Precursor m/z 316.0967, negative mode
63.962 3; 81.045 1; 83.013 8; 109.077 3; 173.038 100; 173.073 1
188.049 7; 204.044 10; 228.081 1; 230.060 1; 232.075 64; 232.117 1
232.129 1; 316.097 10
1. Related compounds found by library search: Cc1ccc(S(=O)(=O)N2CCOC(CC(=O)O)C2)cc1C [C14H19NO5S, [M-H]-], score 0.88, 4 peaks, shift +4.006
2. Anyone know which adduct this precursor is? [M-H]-
3. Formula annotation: C12H19N3O5S
4. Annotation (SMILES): CCn1cc(S(=O)(=O)N2CCOC(CC(=O)O)C2)nc1C
5. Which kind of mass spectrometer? Orbitrap ID-X
6. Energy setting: NCE 30
